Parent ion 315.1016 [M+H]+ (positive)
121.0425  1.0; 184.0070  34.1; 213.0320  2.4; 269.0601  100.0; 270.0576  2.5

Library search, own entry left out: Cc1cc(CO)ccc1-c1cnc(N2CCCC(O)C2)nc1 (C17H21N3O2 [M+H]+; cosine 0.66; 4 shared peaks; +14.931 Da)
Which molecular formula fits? C13H18N2O5S
Which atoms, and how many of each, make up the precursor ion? C13H19N2O5S+
Assigned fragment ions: 269.0601 C11H13N2O4S+; 184.0070 C7H6NO3S+
Functional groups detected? ester; amide; sulfonamide; benzene ring
Resolved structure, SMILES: CCOC(=O)C(C)CNC(=O)c1ccc(S(N)(=O)=O)cc1
MS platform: Bruker timsTOF Pro 2
Collision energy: 20 eV
